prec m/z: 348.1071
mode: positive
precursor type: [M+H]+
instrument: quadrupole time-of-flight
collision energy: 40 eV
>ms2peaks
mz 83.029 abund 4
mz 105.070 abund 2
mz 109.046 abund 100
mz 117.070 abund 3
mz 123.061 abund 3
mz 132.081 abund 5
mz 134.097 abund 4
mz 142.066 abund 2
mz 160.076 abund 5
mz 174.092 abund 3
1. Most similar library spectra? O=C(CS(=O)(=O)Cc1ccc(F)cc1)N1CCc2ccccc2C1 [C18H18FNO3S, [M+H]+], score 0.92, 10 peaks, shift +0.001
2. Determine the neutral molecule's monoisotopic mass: 347.0991
3. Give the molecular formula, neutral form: C18H18FNO3S
4. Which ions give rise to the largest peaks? 160.076 C10H10NO+; 109.046 C7H6F+
5. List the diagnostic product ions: 109.046 = fluorobenzyl
6. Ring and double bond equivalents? 10
7. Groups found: amide; sulfone; benzene ring; aryl fluoride
8. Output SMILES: O=C(CS(=O)(=O)Cc1ccccc1F)N1CCc2ccccc2C1
9. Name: 2-[(2-fluorophenyl)methanesulfonyl]-1-(1,2,3,4-tetrahydroisoquinolin-2-yl)ethan-1-one
